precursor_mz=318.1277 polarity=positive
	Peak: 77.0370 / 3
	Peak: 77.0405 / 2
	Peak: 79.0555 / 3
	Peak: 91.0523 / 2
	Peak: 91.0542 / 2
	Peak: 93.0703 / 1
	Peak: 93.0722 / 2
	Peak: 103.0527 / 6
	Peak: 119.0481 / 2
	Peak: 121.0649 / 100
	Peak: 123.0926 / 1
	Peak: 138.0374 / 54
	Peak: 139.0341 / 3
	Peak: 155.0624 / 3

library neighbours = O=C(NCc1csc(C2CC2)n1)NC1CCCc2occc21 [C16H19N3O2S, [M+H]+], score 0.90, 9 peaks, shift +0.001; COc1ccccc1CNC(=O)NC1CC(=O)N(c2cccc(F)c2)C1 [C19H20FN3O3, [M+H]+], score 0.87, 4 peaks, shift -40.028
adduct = [M+Na]+
candidate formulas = C9H19F2N7S (-2.0 ppm), C11H20ClF2N5 (+3.2 ppm), C13H20F3NO3 (-3.6 ppm), C8H18FN7O4 (-6.6 ppm), C14H18F5N (+8.6 ppm); 22 CHNOPSFCl formulas within 10 ppm
formula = C13H20F3NO3
groups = ester; amide; methoxy; trifluoromethyl
smiles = COC(=O)C1CCCCCC1NC(=O)CCC(F)(F)F
instrument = Bruker timsTOF Pro 2
collision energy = 40 eV
ccs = 176.2
